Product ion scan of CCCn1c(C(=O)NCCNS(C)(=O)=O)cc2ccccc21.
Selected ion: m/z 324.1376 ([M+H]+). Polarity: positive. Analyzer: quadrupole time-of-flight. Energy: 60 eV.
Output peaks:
- s (30-100%): 87.0558 91.0548 116.0501 117.0574 118.0660 144.0453
- m (5-30%): 89.0390 130.0659 143.0728 158.0972 160.1140 167.0738 168.0821
- w (0-5%): 129.0576 132.0799 156.0828
